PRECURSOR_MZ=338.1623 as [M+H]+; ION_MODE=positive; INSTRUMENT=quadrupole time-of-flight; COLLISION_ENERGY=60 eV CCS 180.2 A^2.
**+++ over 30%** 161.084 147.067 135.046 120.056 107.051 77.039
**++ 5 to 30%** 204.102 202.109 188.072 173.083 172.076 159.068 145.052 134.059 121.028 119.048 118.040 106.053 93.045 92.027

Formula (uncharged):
C18H19N5O2
Annotation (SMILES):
COc1cccc(C(=O)N2CCN(c3ccc4nccn4n3)CC2)c1
